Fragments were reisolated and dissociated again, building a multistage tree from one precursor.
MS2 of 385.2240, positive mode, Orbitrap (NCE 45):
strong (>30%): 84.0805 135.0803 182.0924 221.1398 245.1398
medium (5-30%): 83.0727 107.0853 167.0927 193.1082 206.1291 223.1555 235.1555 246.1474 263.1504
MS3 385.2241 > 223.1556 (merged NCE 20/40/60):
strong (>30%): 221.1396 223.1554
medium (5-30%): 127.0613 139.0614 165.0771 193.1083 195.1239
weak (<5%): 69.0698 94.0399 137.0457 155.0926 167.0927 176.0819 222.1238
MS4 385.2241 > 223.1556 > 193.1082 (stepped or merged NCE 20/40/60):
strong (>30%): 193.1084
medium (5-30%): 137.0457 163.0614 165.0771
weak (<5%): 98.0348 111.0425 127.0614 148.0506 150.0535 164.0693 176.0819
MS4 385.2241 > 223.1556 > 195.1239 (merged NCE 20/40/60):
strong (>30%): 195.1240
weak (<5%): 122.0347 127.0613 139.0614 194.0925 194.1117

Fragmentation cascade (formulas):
C21H29N4O3+ -(C10H10O2)-> C11H19N4O+ -(C2H6)-> C9H13N4O+
C21H29N4O3+ -(C10H10O2)-> C11H19N4O+ -(C2H4)-> C9H15N4O+
1. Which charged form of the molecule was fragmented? [M+H]+
2. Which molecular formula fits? C21H28N4O3
3. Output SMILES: CCn1ncc(NC(=O)COc2ccc(CC)cc2)c(N2CCCCC2)c1=O
4. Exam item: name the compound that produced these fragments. N-[1-ETHYL-6-OXO-5-(PIPERIDIN-1-YL)-1,6-DIHYDROPYRIDAZIN-4-YL]-2-(4-ETHYLPHENOXY)ACETAMIDE
